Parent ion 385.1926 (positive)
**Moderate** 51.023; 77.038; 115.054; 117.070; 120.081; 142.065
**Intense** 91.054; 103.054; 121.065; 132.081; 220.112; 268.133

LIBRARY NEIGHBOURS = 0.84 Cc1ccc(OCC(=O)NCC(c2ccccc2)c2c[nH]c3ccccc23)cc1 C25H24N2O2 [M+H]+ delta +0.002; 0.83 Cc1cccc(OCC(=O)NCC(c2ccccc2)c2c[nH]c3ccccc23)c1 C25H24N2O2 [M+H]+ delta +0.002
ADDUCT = [M+H]+
CANDIDATE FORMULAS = C23H29O3P (-0.3 ppm), C13H27F2N6O3P (+0.8 ppm), C16H26FN6O2P (+3.7 ppm), C25H24N2O2 (+4.0 ppm); 39 CHNOPSFCl formulas within 5 ppm
FORMULA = C25H24N2O2
FRAGMENTS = 268.133 C17H18NO2+, 220.112 C16H14N+, 132.081 C9H10N+, 103.054 C8H7+, 91.054 C7H7+
SMILES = Cc1ccccc1OCC(=O)NCC(c1ccccc1)c1c[nH]c2ccccc12
INSTRUMENT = Orbitrap ID-X, MSn scans merged into one pseudo-MS2
COLLISION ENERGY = stepped or merged NCE 15/20/40/60
